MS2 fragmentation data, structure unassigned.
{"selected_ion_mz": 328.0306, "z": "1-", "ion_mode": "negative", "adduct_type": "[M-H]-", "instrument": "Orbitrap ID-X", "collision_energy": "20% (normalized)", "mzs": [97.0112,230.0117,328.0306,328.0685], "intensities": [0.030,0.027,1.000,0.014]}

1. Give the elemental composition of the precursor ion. C16H11ClN3OS-
2. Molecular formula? C16H12ClN3OS
3. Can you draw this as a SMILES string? Cc1ccsc1C(=O)Nc1cnc(-c2ccc(Cl)cc2)nc1
4. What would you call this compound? N-[2-(4-chlorophenyl)pyrimidin-5-yl]-3-methylthiophene-2-carboxamide
